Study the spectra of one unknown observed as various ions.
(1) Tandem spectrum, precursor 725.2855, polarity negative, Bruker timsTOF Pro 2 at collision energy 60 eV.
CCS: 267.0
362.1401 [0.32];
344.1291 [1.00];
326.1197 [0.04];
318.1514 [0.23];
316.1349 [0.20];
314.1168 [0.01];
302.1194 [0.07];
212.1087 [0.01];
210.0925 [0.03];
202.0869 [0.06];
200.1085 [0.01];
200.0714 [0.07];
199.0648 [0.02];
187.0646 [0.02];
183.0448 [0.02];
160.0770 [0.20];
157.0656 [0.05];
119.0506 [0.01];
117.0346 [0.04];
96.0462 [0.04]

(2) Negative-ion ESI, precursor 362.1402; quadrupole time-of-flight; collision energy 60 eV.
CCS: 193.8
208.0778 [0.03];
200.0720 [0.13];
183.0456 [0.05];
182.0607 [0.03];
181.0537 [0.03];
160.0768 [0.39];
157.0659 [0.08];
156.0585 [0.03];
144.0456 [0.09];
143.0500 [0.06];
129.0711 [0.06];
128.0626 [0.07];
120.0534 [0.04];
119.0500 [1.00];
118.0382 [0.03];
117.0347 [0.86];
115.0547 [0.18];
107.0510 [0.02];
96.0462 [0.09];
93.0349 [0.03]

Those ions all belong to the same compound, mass 363.1464 from 725.2855 as [2M-H]-, 363.1475 from 362.1402 as [M-H]-.
FORMULA: C22H21NO4
FRAGMENTS: from the [2M-H]- precursor, 362.1401 C22H20NO4-, 344.1291 C22H18NO3-, 318.1514 C21H20NO2-, 316.1349 C21H18NO2-, 160.0770 C10H10NO-
SMILES: CC(NC(=O)CC1(C(=O)O)Cc2ccccc2C1)c1cc2ccccc2o1
NAME: 2-({[1-(1-benzofuran-2-yl)ethyl]carbamoyl}methyl)-2,3-dihydro-1H-indene-2-carboxylic acid
